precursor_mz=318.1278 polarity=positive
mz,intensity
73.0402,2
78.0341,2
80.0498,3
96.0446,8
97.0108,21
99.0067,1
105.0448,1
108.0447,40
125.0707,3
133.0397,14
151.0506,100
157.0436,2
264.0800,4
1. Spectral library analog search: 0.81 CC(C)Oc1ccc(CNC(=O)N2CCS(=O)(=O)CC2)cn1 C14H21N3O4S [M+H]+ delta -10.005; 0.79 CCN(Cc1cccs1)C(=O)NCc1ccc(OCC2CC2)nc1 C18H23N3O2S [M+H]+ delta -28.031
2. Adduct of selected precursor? [M+H]+
3. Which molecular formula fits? C16H19N3O2S
4. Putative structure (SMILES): O=C(NCc1ccc(OCC2CC2)nc1)NCc1ccsc1
5. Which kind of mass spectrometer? Bruker timsTOF Pro 2
6. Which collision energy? 40 eV
7. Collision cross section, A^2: 179.5
